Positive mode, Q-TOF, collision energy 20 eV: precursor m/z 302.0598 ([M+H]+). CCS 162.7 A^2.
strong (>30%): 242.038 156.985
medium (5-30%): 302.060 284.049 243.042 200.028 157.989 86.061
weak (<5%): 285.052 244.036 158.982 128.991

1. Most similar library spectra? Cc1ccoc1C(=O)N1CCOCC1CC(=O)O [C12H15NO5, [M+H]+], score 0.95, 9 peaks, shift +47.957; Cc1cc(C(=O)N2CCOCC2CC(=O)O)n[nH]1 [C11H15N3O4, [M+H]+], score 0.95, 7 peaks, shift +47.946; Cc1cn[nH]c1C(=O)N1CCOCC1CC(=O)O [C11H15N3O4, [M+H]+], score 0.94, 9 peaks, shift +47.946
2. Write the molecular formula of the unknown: C13H13ClFNO4
3. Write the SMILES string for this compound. O=C(O)CC1COCCN1C(=O)c1ccc(F)c(Cl)c1
